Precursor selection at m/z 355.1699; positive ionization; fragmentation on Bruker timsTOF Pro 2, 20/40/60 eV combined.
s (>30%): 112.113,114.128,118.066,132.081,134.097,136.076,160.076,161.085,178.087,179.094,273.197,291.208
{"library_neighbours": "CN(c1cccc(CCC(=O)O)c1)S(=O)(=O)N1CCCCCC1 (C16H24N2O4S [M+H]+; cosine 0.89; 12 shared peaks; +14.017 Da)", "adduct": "[M+H]+", "formula": "C17H26N2O4S", "name": "3-(3-{[(4-ethylpiperidin-1-yl)sulfonyl](methyl)amino}phenyl)propanoic acid", "smiles": "CCC1CCN(S(=O)(=O)N(C)c2cccc(CCC(=O)O)c2)CC1"}
